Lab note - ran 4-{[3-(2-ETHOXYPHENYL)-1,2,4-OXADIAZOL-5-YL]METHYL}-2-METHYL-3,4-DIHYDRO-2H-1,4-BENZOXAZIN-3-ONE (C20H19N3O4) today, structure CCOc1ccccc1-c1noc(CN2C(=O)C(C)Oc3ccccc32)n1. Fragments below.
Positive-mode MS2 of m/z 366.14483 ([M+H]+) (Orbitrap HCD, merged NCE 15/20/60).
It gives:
366.14507	31	C20H20N3O4+
204.06538	613
176.07042	999	C10H10NO2+
148.07542	789	C9H10NO+
131.04889	67	C9H7O+
120.08051	27	C8H10N+
120.04410	617	C7H6NO+
103.05390	36	C8H7+
